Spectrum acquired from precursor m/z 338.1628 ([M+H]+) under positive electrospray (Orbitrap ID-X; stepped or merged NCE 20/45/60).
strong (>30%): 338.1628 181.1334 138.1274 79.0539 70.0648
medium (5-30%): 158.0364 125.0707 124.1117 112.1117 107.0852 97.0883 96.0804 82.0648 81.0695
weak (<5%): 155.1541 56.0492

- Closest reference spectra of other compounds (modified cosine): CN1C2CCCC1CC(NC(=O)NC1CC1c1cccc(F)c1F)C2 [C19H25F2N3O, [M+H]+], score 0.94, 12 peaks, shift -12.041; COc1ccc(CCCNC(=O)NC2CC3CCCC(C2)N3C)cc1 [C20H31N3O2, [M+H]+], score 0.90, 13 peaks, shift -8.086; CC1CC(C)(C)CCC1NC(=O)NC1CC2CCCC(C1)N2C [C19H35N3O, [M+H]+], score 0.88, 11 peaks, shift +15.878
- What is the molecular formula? C17H24ClN3O2
- Inferred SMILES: C12CCCC(CC(NC(=O)Nc3cc(Cl)ccc3OC)C1)N2C
